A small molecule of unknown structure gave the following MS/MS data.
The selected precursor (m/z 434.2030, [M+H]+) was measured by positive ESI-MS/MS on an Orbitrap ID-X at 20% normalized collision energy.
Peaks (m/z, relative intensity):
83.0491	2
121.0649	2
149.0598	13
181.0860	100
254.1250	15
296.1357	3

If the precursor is [M+H]+, then M = 434.2030 - 1.0073 = 433.1957 Da.
Within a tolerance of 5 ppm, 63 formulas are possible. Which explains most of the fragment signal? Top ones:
C20H35NO5S2 +0.1 ppm, 100%
C18H29F2N5O3S -0.4 ppm, 100%
C20H27N5O6 -0.9 ppm, 100%
C15H28ClN9O4 +1.0 ppm, 100%
C14H28N9O5P +1.4 ppm, 100%
Parsimony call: C20H27N5O6 (-0.9 ppm, RDBE 10) beats C20H35NO5S2, which covers the fragments equally but needs more heteroatom kinds.
Explaining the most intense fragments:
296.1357 C12H18N5O4+, loss of C8H10O2
254.1250 C10H16N5O3+, loss of C10H12O3
181.0860 C10H13O3+, loss of C10H15N5O3
149.0598 C9H9O2+, loss of C11H19N5O4
Name: Sdz mks 492; Formula: C20H27N5O6; SMILES: COCCn1c(NC(CO)c2ccc(OC)c(OC)c2)nc2c1c(=O)n(C)c(=O)n2C
